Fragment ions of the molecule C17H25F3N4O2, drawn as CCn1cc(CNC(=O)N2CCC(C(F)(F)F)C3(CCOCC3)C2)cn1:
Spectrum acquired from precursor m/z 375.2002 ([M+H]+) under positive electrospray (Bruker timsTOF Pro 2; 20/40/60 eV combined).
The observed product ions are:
69.045	3	C3H5N2+
81.045	37
97.076	57	C5H9N2+
109.076	100	C6H9N2+
124.051	5	C5H6N3O+
152.082	44	C7H10N3O+
178.084	11	C8H11F3N+
250.105	14	C11H15F3NO2+
375.201	98	C17H26F3N4O2+
CCS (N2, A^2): 190.9
